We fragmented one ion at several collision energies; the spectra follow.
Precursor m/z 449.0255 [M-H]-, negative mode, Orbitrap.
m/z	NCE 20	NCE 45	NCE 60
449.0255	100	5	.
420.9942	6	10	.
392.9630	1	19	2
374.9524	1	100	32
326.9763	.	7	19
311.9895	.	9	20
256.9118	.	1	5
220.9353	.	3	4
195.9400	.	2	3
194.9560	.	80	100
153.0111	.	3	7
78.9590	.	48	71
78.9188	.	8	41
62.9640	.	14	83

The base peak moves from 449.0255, C19H19BrN2O4P-, at the lowest energy to 194.9560, C7H4BrN2-, at the highest.
Question: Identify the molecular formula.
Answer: C19H20BrN2O4P
Question: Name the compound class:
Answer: Benzenoids > Benzene and substituted derivatives > Anilides
Question: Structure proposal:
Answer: Brc1ccc(NC(=O)c2ccc(CP(=O)(OCC)OCC)cc2)c(C#N)c1
Question: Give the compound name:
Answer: Ibrolipim
